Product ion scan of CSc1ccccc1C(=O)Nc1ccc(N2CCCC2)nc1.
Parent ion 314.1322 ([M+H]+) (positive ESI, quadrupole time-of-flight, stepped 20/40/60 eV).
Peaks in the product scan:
Ion m/z	Abundance
136.1000	13
148.0512	7
148.0996	5
151.0218	29
163.1111	14
188.0830	5
190.0982	14
272.0858	5
298.1009	5
299.1083	7
312.1169	6
314.1330	100
Collision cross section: 178.6
